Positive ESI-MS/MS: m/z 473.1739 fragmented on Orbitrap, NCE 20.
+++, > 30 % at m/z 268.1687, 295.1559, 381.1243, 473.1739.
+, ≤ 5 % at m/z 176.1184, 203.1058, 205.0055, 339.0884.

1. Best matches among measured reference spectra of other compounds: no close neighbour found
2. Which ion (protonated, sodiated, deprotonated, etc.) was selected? [M+H]+
3. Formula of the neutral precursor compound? C27H25ClN4O2
4. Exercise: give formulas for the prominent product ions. 381.1243 C21H20ClN3O2+; 295.1559 C17H19N4O+; 205.0055 C11H6ClO2+; 176.1184 C10H14N3+
5. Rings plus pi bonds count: 17
6. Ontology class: Anilides
7. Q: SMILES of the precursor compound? O=C(c1ccc(-c2ccc(Cl)cc2)o1)N(Cc1ccccn1)c1ccc(N2CCNCC2)cc1
8. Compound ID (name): MK2-IN-1
